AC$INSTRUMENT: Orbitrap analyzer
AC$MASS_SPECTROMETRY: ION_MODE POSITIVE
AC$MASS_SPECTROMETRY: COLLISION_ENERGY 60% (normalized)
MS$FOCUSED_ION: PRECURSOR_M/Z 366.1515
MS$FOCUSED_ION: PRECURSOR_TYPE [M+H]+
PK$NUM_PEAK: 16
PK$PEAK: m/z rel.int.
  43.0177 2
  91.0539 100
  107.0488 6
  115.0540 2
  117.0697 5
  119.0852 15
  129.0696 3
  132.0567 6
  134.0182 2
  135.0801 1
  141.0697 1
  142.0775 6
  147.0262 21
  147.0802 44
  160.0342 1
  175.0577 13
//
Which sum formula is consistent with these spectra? C22H23NO2S
Tentative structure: COc1ccccc1C1(C(=O)NC(C)Cc2csc3ccccc23)CC1
